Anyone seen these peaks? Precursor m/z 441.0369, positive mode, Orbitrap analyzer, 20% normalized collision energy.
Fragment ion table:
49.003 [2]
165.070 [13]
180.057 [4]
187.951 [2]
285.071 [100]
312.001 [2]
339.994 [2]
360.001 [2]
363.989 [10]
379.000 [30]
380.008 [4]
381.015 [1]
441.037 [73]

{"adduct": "[M+H]+", "formula": "C17H15BrF2N4O3", "name": "Binimetinib", "smiles": "Cn1cnc2c(F)c(Nc3ccc(Br)cc3F)c(C(=O)NOCCO)cc21"}
